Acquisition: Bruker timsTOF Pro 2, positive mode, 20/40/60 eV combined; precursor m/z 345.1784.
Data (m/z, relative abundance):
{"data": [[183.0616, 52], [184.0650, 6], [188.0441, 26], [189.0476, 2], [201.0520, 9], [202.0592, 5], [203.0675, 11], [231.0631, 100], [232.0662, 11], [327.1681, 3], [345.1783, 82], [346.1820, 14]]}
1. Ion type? [M+H]+
2. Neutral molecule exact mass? 344.1700
3. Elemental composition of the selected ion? C20H23F2N2O+
4. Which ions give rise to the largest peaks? 231.0631 C14H9F2O+, 203.0675 C13H9F2+, 188.0441 C12H6F2+
5. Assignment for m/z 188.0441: C12H6F2+
6. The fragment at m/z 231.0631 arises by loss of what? C6H14N2
7. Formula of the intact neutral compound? C20H22F2N2O
8. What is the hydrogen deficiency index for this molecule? 10
9. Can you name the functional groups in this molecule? amide; secondary amine; benzene ring; pyrrolidine; aryl fluoride
10. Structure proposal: CNCC1CCN(C(=O)c2ccc(-c3ccc(F)cc3C)c(F)c2)C1
